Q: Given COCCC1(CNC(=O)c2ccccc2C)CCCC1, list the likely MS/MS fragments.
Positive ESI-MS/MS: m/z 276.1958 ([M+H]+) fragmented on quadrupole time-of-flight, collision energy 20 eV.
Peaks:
strong (>30%): 119.0499 [C8H7O+] 244.1702 [C16H22NO+]
medium (5-30%): 91.0551 [C7H7+] 276.1966 [C17H26NO2+]
weak (<5%): 136.0763 [C8H10NO+]
CCS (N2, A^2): 166.0
